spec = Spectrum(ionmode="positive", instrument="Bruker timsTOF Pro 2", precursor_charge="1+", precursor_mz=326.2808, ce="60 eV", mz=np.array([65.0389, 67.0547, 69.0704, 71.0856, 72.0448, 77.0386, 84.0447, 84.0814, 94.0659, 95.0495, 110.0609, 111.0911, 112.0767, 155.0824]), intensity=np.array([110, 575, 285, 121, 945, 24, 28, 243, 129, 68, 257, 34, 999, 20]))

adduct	[M+H]+
formula	C18H35N3O2
smiles	CC(C)CC(NC(=O)C1CCN(C(=O)N(C)C)CC1)C(C)(C)C
